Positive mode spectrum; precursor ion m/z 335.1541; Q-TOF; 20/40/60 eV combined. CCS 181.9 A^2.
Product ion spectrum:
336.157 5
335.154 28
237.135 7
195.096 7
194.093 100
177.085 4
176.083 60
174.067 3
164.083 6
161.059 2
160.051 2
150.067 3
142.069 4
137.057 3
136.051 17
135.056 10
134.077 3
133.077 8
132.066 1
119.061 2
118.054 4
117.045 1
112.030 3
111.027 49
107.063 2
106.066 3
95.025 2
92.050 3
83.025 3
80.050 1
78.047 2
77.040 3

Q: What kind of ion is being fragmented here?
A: [M+H]+
Q: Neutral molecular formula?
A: C16H22N4O2S
Q: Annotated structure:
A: s1c(C)ccc1CN(C)C(=O)Nc1cc(C2CCCO2)nn1C
